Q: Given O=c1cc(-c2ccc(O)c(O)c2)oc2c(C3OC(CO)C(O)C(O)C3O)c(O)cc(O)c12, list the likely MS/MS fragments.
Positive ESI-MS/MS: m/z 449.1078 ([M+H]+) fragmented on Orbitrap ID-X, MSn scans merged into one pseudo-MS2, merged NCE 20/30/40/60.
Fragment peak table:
449.108 100 (C21H21O11+); 329.066 65 (C17H13O7+); 299.055 60 (C16H11O6+); 300.063 45 (C16H12O6+); 413.087 39 (C21H17O9+); 431.097 35 (C21H19O10+); 313.071 20 (C17H13O6+); 383.076 19 (C20H15O8+); 353.065 18 (C19H13O7+); 339.086 13; 395.076 13 (C21H15O8+); 137.023 12
